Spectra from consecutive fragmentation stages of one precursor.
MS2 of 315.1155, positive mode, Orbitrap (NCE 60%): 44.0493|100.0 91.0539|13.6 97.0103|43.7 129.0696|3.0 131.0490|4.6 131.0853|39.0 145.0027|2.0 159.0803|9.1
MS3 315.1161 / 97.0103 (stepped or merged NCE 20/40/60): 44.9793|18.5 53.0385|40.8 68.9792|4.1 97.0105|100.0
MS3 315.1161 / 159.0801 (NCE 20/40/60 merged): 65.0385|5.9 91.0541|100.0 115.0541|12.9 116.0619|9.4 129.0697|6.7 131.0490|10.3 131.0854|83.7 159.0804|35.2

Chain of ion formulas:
C17H19N2O2S+, minus C12H14N2O2 gives C5H5S+
C17H19N2O2S+, minus C6H8N2OS gives C11H11O+
Precursor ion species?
[M+H]+
What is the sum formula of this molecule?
C17H18N2O2S
Tentative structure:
CC(Cc1cc2ccccc2o1)NC(=O)NCc1cccs1
